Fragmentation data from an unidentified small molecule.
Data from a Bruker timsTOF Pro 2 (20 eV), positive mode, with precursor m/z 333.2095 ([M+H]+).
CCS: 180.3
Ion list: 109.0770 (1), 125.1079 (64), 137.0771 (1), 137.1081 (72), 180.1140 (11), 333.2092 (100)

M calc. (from [M+H]+): 333.2095 - 1.0073 = 332.2022 Da
Mass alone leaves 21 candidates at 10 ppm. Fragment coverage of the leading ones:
C15H26F2N4O2 -0.5 ppm, 100%
C18H25FN4O +3.0 ppm, 100%
C10H24N10O3 -3.2 ppm, 100%
C11H22F2N10 +7.6 ppm, 100%
C13H28N6O2S +8.4 ppm, 100%
C18H25FN4O or C10H24N10O3? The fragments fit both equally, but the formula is C18H25FN4O (+3.0 ppm, RDBE 8).
Going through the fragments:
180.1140 C9H14N3O+, loss of C9H12FN
125.1079 C7H13N2+, loss of C11H13FN2O
Explained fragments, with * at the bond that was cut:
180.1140 *C(=O)NCc1c(C)nn(CC)c1C
125.1079 *c1c(C)nn(CC)c1C
Here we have 3-[(1-ethyl-3,5-dimethyl-1H-pyrazol-4-yl)methyl]-1-[(1R)-1-(4-fluoro-3-methylphenyl)ethyl]urea, C18H25FN4O, whose SMILES is CCn1nc(C)c(CNC(=O)NC(C)c2ccc(F)c(C)c2)c1C.
